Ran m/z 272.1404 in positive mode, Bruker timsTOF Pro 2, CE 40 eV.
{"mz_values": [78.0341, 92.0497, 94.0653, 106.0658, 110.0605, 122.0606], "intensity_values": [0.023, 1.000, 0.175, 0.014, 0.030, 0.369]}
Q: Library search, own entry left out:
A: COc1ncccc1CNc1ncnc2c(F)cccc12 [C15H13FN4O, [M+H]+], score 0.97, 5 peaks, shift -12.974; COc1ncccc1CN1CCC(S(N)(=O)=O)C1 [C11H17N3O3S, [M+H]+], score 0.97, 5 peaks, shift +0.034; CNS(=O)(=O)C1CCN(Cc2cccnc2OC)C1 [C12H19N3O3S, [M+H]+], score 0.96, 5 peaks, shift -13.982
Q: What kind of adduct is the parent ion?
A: [M+H]+
Q: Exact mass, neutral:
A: 271.1321
Q: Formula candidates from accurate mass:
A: C15H17N3O2 (+3.9 ppm), C7H22ClN7S (-5.4 ppm), C11H23ClFNO3 (-7.1 ppm), C10H17F4N3O (+8.7 ppm), C10H15F2N7 (-9.5 ppm); 19 CHNOPSFCl formulas within 10 ppm
Q: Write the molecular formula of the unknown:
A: C15H17N3O2
Q: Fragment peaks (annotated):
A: 122.0606 C7H8NO+; 94.0653 C6H8N+; 92.0497 C6H6N+
Q: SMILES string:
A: COc1ncccc1CNC(C(N)=O)c1ccccc1
